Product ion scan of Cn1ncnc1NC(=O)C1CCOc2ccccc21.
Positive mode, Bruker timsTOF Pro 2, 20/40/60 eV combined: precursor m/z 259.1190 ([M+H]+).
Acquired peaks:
m/z 77.0393[0.13] C6H5+, 79.0550[0.09] C6H7+, 99.0674[1.00] C3H7N4+, 103.0550[0.12] C8H7+, 105.0707[0.60] C8H9+, 133.0654[0.72] C9H9O+, 259.1199[0.85] C13H15N4O2+
CCS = 154.0
